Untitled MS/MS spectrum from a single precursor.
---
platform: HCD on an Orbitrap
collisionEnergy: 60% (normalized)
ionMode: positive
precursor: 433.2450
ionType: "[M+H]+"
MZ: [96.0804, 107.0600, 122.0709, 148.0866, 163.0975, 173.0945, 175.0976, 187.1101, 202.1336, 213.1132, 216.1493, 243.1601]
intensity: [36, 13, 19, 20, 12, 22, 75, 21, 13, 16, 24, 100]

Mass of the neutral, [M+H]+ basis: 433.2450 - 1.0073 = 432.2377 Da
Formula: C23H28N8O, -2.0 ppm, RDBE 14 (one of 50 candidates at 5 ppm).
The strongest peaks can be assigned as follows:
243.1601 C14H19N4+, loss of C9H10N4O
187.1101 C11H13N3+, loss of C12H16N5O
175.0976 C9H11N4+, loss of C14H18N4O
173.0945 C10H11N3+, loss of C13H18N5O
96.0804 C6H10N+, loss of C17H19N7O
Substructures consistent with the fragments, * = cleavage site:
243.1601 *CC1CCN(c2cc(C)nc3cc(C)nn23)CC1
175.0976 *c1cc(-n2nc(C)cc2C)ncn1
96.0804 *CC1CCN(*)CC1
The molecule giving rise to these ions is n1c(C)cc(C)n1-c1cc(OCC2CCN(c3cc(C)nc4cc(C)nn34)CC2)ncn1 (C23H28N8O).
